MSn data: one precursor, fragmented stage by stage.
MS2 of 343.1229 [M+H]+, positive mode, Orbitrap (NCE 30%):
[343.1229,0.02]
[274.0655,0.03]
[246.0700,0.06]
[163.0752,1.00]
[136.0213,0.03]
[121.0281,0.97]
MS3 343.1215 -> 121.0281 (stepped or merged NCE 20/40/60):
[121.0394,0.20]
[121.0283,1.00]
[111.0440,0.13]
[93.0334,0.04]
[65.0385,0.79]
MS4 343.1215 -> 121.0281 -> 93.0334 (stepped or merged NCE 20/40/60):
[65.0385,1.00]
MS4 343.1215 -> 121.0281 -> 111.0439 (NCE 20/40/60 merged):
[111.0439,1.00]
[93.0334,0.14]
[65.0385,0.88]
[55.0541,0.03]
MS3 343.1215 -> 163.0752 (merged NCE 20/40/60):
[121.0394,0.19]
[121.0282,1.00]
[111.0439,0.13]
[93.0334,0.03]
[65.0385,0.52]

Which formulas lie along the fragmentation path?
C17H19N4O2S+ -(C10H14N4S)-> C7H5O2+ -(CO)-> C6H5O+
C17H19N4O2S+ -(C7H8N4S)-> C10H11O2+
- Formula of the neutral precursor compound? C17H18N4O2S
- Structural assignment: CC(C)Oc1ccc(C(=O)NCc2cn(-c3ccsc3)nn2)cc1
